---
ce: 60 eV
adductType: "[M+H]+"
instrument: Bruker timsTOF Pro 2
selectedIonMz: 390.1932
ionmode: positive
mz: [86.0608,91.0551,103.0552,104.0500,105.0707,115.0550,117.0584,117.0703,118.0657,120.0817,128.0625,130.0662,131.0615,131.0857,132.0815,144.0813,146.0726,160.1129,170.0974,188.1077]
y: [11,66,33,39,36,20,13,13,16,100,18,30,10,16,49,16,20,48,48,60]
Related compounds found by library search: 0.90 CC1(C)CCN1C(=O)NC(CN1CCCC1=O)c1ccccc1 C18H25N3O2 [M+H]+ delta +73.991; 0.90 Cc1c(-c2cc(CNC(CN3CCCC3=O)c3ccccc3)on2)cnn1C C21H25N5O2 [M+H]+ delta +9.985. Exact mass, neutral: 389.1852. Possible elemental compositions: C13H25FN9O2P (+1.6 ppm), C22H23N5O2 (+1.9 ppm), C12H30ClFN7O2P (-3.1 ppm), C16H28ClN5O4 (+7.6 ppm), C14H30ClF2N5OS (+8.1 ppm); 77 CHNOPSFCl formulas within 10 ppm. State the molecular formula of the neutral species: C22H23N5O2. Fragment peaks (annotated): 188.1077 C12H14NO+, 120.0817 C8H10N+, 91.0551 C7H7+. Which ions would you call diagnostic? 91.0551 = benzyl/tropylium. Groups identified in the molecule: amide; lactam; benzene ring. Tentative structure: C(C(=O)NC(CN1CCCC1=O)c1ccccc1)n1cnc(-c2ccccc2)n1.
